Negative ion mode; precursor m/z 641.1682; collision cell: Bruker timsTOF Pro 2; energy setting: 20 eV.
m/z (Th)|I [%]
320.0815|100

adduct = [2M-H]-
formula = C15H16ClN3O3
fragments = 320.0815 C15H15ClN3O3-
